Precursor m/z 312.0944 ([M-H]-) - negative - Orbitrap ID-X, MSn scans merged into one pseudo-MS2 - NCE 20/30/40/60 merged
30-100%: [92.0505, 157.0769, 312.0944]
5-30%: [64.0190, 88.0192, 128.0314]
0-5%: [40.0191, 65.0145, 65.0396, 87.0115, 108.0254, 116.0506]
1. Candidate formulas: C12H16FN5O2S (+2.6 ppm), C17H13F2N3O (-3.2 ppm), C10H18F2N3O4P (+4.4 ppm); 22 CHNOPSFCl formulas within 5 ppm
2. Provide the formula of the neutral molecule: C17H13F2N3O
3. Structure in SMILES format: Cc1c(C(=O)Nc2cc(F)cc(F)c2)cnn1-c1ccccc1
